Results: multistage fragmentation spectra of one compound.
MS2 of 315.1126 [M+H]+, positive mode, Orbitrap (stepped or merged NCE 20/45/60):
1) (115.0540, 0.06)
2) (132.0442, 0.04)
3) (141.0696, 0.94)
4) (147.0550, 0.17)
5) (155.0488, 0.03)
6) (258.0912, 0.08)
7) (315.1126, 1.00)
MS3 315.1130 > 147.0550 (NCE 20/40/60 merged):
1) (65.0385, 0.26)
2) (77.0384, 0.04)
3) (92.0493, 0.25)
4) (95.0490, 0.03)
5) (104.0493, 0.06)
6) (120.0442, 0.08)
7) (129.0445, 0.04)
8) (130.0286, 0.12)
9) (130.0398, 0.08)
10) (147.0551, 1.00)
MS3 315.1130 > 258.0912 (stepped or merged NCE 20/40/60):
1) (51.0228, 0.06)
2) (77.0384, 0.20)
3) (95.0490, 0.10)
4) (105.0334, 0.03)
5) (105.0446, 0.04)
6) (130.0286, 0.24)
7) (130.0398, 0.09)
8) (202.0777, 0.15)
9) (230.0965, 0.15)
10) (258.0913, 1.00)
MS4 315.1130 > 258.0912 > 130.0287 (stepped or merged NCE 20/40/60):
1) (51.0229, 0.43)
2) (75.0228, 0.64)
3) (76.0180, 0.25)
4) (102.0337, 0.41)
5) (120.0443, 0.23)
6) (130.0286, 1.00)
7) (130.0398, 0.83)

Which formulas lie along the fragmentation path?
C20H15N2O2+ -(C12H8O)-> C8H7N2O+
C20H15N2O2+ -(C2H3NO)-> C18H12NO+ -(C10H8)-> C8H4NO+
Formula	C20H14N2O2
Smiles	c1cc2ccccc2cc1C(=O)Cn1cnc2ccccc2c1=O
